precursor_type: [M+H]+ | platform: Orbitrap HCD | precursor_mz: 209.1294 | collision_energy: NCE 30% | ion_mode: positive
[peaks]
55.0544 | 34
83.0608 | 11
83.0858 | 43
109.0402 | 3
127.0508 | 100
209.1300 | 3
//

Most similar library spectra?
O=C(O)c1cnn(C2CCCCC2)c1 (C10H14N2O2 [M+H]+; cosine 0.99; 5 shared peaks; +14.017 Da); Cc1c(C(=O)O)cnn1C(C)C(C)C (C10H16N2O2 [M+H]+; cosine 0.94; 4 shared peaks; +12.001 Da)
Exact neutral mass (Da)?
208.1212
Molecular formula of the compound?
C11H16N2O2
What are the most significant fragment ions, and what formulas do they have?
127.0508 C5H7N2O2+; 83.0858 C6H11+; 83.0608 C4H7N2+; 55.0544 C4H7+
Structure, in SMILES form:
Cc1c(C(=O)O)cnn1C1CCCCC1
